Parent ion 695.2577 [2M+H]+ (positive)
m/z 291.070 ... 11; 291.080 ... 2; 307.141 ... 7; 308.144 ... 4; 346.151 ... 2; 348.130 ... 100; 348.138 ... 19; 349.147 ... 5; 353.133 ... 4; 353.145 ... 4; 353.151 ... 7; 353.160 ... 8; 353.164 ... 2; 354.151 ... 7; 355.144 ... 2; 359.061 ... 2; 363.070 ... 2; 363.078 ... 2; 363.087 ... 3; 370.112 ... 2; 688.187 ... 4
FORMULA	C15H17F4N3O2
NAME	N-[(cyclopropylcarbamoyl)methyl]-2-{[4-fluoro-3-(trifluoromethyl)phenyl]amino}-N-methylacetamide
SMILES	c1(NCC(=O)N(C)CC(=O)NC2CC2)ccc(F)c(C(F)(F)F)c1
INSTRUMENT	Bruker timsTOF Pro 2
COLLISION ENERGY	20 eV
CCS	243.2
